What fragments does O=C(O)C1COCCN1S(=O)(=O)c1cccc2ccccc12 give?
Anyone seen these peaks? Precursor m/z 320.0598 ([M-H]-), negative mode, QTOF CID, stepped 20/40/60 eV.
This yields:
191.018 [100] (C10H7O2S-); 143.051 [75]; 127.056 [70] (C10H7-); 320.060 [17] (C15H14NO5S-); 232.044 [14] (C12H10NO2S-); 141.071 [7]; 207.012 [6].
CCS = 171.3
